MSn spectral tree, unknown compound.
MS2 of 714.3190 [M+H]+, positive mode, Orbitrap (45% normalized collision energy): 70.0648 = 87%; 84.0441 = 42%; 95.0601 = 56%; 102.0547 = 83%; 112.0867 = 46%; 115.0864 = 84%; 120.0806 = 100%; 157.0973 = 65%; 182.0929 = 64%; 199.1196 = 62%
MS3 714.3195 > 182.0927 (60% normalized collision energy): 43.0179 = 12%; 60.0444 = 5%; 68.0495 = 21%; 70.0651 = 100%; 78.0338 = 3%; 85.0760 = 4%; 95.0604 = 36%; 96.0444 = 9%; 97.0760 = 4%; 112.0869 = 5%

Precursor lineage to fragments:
C32H44N9O10+ -(C24H32N6O8)-> C8H12N3O2+
FORMULA: C32H43N9O10
SMILES: CC(=O)NC(CCCN=C(N)N)C(=O)NC(CCC(=O)O)C(=O)NC(C(=O)NC(Cc1ccccc1)C(=O)Nc1ccc([N+](=O)[O-])cc1)C(C)O
NAME: RETF
